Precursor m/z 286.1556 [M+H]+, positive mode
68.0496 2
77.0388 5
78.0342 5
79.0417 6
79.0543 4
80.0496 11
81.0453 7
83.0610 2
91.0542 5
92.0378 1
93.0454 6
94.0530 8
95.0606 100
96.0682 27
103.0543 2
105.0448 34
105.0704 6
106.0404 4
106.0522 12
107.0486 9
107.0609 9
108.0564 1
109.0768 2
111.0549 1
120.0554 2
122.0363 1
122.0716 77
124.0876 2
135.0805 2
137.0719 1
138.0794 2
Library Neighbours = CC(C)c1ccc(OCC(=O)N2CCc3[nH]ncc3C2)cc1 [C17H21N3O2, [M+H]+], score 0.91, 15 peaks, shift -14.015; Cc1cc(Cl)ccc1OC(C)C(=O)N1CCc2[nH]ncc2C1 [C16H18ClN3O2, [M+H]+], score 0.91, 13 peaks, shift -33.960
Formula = C16H19N3O2
Rdbe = 9
Smiles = Cc1cccc(C)c1OCC(=O)N1CCc2[nH]ncc2C1
Instrument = Bruker timsTOF Pro 2
Collision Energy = 60 eV
Ccs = 174.7
